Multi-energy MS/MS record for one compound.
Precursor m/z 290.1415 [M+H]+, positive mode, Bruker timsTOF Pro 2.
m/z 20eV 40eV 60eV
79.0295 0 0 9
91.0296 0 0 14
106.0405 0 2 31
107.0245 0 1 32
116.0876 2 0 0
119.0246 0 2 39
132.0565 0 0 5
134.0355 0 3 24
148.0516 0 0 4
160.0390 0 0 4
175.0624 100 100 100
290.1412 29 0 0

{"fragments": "175.0624 C8H7N4O+; 107.0245 C5H3N2O+", "formula": "C14H16FN5O", "smiles": "Cc1nc2ccc(NC(=O)N3CC(F)(C4CC4)C3)cn2n1", "name": "3-cyclopropyl-3-fluoro-N-{2-methyl-[1,2,4]triazolo[1,5-a]pyridin-6-yl}azetidine-1-carboxamide"}
